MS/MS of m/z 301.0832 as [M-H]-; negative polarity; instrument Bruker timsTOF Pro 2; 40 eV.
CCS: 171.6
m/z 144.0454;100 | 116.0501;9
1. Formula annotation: C15H14N2O5
2. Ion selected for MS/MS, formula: C15H13N2O5-
3. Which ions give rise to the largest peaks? 144.0454 C9H6NO-; 116.0501 C8H6N-
4. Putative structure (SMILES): O=C(NC1CCOC1C(=O)O)c1cc(O)nc2ccccc12
5. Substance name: rac-(2R,3S)-3-(2-hydroxyquinoline-4-amido)oxolane-2-carboxylic acid
